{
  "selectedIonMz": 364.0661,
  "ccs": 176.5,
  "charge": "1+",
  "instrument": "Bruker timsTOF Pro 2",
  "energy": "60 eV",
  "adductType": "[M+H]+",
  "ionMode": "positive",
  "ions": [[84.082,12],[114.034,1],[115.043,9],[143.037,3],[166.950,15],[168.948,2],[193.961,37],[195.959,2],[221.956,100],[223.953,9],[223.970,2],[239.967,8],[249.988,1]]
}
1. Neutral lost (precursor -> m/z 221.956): C7H14N2O
2. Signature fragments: 84.082 = tetrahydropyridinium (piperidine type)
3. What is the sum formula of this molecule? C16H18BrN3O2
4. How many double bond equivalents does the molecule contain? 9
5. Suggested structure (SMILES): CNC1CCCN(C(=O)c2cc(=O)c3cc(Br)ccc3[nH]2)C1
